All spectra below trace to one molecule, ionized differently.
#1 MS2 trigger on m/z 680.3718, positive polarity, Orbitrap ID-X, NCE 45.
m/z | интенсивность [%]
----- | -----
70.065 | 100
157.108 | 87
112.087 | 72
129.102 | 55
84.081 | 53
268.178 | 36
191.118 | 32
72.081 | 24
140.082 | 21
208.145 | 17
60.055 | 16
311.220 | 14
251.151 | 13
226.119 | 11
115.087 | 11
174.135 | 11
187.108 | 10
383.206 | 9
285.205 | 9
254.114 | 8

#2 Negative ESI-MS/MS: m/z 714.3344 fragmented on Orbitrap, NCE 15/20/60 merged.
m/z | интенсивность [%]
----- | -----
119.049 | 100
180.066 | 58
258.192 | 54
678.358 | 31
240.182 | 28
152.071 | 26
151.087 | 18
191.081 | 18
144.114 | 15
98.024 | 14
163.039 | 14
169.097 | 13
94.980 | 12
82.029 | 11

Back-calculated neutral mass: 679.3645 from 680.3718 as [M+H]+; 679.3650 from 714.3344 as [M+Cl]-.
{"formula": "C30H49N9O9", "fragments": "from the [M+H]+ precursor, 157.108 C6H13N4O+; 129.102 C6H13N2O+; 112.087 C5H10N3+; 84.081 C5H10N+; 70.065 C4H8N+", "class": "Organic acids and derivatives > Carboxylic acids and derivatives > Amino acids, peptides, and analogues", "smiles": "CC(C)C(NC(=O)C(CC(=O)O)NC(=O)C(CCCCN)NC(=O)C(N)CCCN=C(N)N)C(=O)NC(Cc1ccc(O)cc1)C(=O)O", "name": "Thymopentin"}
